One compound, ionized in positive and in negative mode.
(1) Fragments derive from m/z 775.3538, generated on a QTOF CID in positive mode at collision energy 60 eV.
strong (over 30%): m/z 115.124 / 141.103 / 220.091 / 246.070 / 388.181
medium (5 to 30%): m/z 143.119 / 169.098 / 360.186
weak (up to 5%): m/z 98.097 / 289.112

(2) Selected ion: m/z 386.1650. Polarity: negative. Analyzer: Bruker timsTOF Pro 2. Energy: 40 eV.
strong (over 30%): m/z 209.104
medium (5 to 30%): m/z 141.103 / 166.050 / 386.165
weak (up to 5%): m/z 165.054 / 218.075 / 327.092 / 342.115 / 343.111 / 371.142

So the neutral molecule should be 387.1733 from 775.3538 as [2M+H]+, 387.1723 from 386.1650 as [M-H]-.
formula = C19H25N5O2S
fragments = from the [M-H]- precursor, 343.111 C16H17N5O2S-, 342.115 C17H18N4O2S-, 327.092 C16H15N4O2S-, 218.075 C11H12N3S-, 141.103 C7H13N2O-
smiles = CC(C)C1C(=O)NCCN1C(=O)Nc1nnc(C(C)(C)c2ccccc2)s1
